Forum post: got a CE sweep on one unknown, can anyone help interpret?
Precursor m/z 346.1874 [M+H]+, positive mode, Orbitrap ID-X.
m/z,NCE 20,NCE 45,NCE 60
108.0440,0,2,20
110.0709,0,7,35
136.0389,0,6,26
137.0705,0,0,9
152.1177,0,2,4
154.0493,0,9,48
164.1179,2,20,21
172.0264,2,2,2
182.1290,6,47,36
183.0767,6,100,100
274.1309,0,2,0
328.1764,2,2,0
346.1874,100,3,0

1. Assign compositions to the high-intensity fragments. 182.1290 C9H16N3O+; 164.1179 C9H14N3+; 136.0389 C7H6NO2+; 110.0709 C5H8N3+; 108.0440 C6H6NO+
2. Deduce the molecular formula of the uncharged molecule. C17H23N5O3
3. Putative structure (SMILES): Cc1nn(C)c(=O)c(C(=O)Nc2cc(C3CCCOC3)nn2C)c1C
